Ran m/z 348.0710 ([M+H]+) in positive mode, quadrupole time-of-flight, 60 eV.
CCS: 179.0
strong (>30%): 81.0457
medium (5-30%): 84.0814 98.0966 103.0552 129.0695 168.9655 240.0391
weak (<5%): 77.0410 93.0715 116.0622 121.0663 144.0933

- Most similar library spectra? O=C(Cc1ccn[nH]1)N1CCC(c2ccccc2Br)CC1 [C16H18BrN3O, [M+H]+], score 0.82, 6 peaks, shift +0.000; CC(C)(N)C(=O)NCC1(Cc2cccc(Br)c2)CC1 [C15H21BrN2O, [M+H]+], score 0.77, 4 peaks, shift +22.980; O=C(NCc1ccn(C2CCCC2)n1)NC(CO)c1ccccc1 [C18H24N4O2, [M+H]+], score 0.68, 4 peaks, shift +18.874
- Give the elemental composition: C16H18BrN3O
- Anything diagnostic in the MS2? 84.0814 = tetrahydropyridinium (piperidine type)
- Unsaturation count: 9
- What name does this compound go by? 1-[4-(4-bromophenyl)piperidin-1-yl]-2-(1H-pyrazol-5-yl)ethan-1-one
- Connectivity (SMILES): O=C(Cc1ccn[nH]1)N1CCC(c2ccc(Br)cc2)CC1
